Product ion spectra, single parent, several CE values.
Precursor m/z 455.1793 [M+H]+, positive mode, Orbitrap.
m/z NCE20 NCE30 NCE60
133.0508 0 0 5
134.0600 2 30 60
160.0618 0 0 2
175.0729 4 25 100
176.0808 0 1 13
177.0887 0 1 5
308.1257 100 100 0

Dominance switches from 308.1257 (C15H14N7O+) to 175.0729 (C7H7N6+) across the collision energy range.
{"fragments": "308.1257 C15H14N7O+; 175.0729 C7H7N6+; 134.0600 C8H8NO+", "formula": "C20H22N8O5", "class": "Carboxylic acids and derivatives / Amino acids, peptides, and analogues", "smiles": "CN(Cc1cnc2nc(N)nc(N)c2n1)c1ccc(C(=O)NC(CCC(=O)O)C(=O)O)cc1", "name": "methotrexate"}
